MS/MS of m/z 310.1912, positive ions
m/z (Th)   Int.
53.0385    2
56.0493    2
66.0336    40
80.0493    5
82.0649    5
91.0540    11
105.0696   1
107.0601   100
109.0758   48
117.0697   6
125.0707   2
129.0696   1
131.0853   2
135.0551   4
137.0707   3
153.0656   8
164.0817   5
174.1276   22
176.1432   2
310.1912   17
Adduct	[M+H]+
Formula	C19H23N3O
Diagnostic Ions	91.0540 = benzyl/tropylium
Smiles	Cc1ncnc(C(=O)N2CCC(Cc3ccccc3)CC2)c1C
Instrument	Orbitrap ID-X
Collision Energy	NCE 45%
